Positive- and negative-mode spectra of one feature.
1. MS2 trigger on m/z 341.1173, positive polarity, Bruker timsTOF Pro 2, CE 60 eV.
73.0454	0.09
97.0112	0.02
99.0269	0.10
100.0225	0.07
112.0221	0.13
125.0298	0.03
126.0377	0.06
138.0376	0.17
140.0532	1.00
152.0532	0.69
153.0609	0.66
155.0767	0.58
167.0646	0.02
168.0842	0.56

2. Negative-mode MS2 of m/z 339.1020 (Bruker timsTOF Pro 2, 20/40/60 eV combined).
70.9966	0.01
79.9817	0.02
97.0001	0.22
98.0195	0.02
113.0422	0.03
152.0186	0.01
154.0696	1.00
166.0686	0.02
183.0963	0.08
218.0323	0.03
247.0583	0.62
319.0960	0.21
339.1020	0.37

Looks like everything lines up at 340.1100 from 341.1173 as [M+H]+; 340.1093 from 339.1020 as [M-H]- neutral.
formula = C13H22F2N2O2S2
fragments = from the [M-H]- precursor, 319.0960 C13H20FN2O2S2-; 247.0583 C9H15N2O2S2-; 218.0323 C8H12NO2S2-; 183.0963 C9H15N2S-; 154.0696 C8H12NS-
name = N-[2-(4-tert-butyl-1,3-thiazol-2-yl)ethyl]-3,3-difluorobutane-1-sulfonamide
smiles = CC(F)(F)CCS(=O)(=O)NCCc1nc(C(C)(C)C)cs1
